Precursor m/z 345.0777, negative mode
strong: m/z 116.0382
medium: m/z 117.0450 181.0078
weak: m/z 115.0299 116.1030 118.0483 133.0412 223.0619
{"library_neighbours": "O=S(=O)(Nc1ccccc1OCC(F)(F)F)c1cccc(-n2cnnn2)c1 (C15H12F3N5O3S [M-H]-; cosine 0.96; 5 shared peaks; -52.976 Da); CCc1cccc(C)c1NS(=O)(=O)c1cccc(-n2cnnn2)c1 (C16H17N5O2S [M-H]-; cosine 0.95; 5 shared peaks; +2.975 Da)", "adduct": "[M-H]-", "formula": "C14H14N6O3S", "smiles": "CCOc1ncccc1NS(=O)(=O)c1cccc(-n2cnnn2)c1", "instrument": "Bruker timsTOF Pro 2", "collision_energy": "40 eV", "ccs": "175.0"}
